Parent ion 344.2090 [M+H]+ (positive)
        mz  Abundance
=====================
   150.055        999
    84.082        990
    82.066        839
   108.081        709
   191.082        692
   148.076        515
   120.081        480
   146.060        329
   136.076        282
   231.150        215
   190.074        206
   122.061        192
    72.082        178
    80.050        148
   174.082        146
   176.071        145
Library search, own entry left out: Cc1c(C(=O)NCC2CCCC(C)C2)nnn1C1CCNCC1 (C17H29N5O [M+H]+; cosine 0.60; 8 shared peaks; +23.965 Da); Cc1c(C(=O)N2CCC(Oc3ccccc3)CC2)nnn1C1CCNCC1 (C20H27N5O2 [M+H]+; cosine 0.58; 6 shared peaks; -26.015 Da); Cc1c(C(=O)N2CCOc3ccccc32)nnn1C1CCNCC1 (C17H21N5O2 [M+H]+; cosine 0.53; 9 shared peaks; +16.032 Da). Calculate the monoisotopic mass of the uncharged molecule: 343.2008. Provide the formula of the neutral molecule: C18H25N5O2. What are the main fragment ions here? 150.055 C8H8NO2+; 148.076 C9H10NO+; 108.081 C7H10N+; 84.082 C5H10N+; 82.066 C5H8N+. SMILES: CCCOc1ccccc1NC(=O)c1nnn(C2CCNCC2)c1C. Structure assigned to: 5-methyl-1-(piperidin-4-yl)-N-(2-propoxyphenyl)-1H-1,2,3-triazole-4-carboxamide. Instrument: Bruker timsTOF Pro 2. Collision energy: 40 eV. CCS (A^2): 198.8.
